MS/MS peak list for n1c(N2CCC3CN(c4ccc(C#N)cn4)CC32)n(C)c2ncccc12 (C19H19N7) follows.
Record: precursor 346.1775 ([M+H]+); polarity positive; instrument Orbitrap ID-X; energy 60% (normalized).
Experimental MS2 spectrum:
strong (>30%): 79.0541 [C6H7+] 161.0822 [C8H9N4+] 170.0714 [C10H8N3+] 198.1028 [C12H12N3+]
medium (5-30%): 120.0555 [C6H6N3+] 132.0556 [C7H6N3+] 149.0822 [C7H9N4+] 227.1294 [C13H15N4+]
